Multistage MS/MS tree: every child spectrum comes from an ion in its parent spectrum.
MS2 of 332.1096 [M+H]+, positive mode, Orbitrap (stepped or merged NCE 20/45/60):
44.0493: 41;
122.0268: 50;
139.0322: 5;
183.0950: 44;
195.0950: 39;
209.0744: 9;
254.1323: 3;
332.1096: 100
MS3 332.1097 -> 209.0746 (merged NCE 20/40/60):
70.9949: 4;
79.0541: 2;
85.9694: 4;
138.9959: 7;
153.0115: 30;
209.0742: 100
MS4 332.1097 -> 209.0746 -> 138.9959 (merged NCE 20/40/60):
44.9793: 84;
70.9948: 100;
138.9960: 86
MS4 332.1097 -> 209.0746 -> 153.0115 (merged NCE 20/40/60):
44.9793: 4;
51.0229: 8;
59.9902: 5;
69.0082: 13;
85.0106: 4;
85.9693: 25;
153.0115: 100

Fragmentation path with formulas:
C13H22N3O3S2+ -(C3H9NO2S)-> C10H13N2OS+ -(C5H10)-> C5H3N2OS+
C13H22N3O3S2+ -(C3H9NO2S)-> C10H13N2OS+ -(C4H8)-> C6H5N2OS+
- Which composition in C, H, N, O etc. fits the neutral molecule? C13H21N3O3S2
- Annotation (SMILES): CCC1CCc2nc(NC(=O)CN(C)S(C)(=O)=O)sc2C1
